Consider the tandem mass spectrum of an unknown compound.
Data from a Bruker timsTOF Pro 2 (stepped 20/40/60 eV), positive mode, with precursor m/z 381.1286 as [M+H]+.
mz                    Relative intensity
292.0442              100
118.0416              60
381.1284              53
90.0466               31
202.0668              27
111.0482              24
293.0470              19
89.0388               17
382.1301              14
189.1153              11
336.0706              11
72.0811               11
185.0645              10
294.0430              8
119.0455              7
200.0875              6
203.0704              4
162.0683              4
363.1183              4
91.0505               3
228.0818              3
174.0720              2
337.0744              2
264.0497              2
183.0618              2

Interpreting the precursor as [M+H]+ gives M = 381.1286 - 1.0073, i.e. 380.1213 Da.
formula_candidates=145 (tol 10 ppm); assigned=C18H21FN2O4S; error=+1.9 ppm; rdbe=9
Reading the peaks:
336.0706 C16H15FNO4S+, loss of dimethylamine or ethylamine (C2H7N)
292.0442 C14H11FNO3S+, loss of C4H11NO
189.1153 C12H15NO+, loss of C6H7FNO3S
118.0416 C8H6O+, loss of C10H16FN2O3S
90.0466 C7H6+, loss of C11H16FN2O4S
89.0388 C7H5+, loss of C11H17FN2O4S
72.0811 C4H10N+, loss of C14H12FNO4S
Possible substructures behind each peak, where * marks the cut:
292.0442 *C(=O)c1cc(S(=O)(=O)Nc2ccc(F)cc2)ccc1C
189.1153 *CCN(CC)C(=O)c1cc(*)ccc1C
118.0416 *C(=O)c1cc(*)ccc1C
90.0466 *c1ccc(C)c(*)c1
Candidate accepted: CCN(CCO)C(=O)c1cc(S(=O)(=O)Nc2ccc(F)cc2)ccc1C, C18H21FN2O4S.
